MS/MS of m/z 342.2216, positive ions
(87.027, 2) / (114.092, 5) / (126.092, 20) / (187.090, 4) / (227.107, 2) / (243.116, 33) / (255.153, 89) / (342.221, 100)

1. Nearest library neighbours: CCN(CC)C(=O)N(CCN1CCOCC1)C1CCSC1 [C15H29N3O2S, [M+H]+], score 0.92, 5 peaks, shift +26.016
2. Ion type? [M+H]+
3. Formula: C17H31N3O2S
4. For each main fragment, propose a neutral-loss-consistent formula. 255.153 C13H23N2OS+, 243.116 C11H19N2O2S+, 187.090 C8H15N2OS+, 126.092 C7H12NO+, 114.092 C6H12NO+
5. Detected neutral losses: C4H9NO (morpholine) to 255.153
6. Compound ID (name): 3-cyclopentyl-3-methyl-1-[2-(morpholin-4-yl)ethyl]-1-(thiolan-3-yl)urea
7. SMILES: CN(C(=O)N(CCN1CCOCC1)C1CCSC1)C1CCCC1
8. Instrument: Bruker timsTOF Pro 2
9. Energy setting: 20 eV
10. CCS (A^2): 184.1
